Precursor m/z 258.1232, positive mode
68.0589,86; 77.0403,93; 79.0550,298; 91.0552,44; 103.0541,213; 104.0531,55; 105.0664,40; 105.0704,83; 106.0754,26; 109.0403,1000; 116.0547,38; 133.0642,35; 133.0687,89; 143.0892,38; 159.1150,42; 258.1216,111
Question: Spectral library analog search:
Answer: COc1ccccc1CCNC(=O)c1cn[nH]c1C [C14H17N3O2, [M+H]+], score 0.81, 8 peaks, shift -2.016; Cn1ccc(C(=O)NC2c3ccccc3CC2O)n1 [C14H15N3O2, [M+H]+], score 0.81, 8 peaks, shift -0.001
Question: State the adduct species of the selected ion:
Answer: [M+H-H2O]+
Question: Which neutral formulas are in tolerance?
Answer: C9H18ClN7O (+1.3 ppm), C14H17N3O3 (-1.8 ppm), C8H18N7O2P (+1.9 ppm); 16 CHNOPSFCl formulas within 10 ppm
Question: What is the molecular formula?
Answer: C14H17N3O3
Question: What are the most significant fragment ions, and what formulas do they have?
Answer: 133.0642 C9H9O+, 109.0403 C5H5N2O+, 105.0704 C8H9+, 103.0541 C8H7+, 91.0552 C7H7+, 79.0550 C6H7+, 77.0403 C6H5+
Question: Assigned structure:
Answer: n1(C)cc(C(=O)NCC(O)COc2ccccc2)cn1
Question: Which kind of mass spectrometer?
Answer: Bruker timsTOF Pro 2
Question: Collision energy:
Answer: stepped 20/40/60 eV
Question: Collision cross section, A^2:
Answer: 158.0
